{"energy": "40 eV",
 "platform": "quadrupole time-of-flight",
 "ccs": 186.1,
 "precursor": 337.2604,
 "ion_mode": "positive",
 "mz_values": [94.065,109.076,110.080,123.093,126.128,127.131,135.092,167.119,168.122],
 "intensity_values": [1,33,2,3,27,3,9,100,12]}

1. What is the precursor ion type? [M+H]+
2. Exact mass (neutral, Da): 336.2525
3. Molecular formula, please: C18H32N4O2
4. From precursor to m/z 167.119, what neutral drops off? C9H18N2O
5. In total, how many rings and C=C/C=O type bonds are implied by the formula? 5
6. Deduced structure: COCCn1nc(C)c(CNC(=O)C(C(C)C)N2CCCC2)c1C
7. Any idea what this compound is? N-{[1-(2-methoxyethyl)-3,5-dimethyl-1H-pyrazol-4-yl]methyl}-3-methyl-2-(pyrrolidin-1-yl)butanamide
